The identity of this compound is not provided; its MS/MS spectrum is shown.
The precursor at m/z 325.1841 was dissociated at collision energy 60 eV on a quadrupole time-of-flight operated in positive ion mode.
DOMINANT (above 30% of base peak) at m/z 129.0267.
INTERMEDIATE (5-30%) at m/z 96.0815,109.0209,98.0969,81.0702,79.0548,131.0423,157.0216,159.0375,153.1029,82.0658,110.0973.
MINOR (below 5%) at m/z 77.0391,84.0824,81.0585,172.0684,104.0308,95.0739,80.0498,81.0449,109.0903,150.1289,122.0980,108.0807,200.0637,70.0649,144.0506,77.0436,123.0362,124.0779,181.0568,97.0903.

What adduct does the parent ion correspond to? [M+H]+. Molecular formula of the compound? C16H22F2N4O. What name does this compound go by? N-{[1-(cyclopropylmethyl)piperidin-3-yl]methyl}-6-(difluoromethyl)pyrimidine-4-carboxamide. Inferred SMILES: O=C(NCC1CCCN(CC2CC2)C1)c1cc(C(F)F)ncn1.
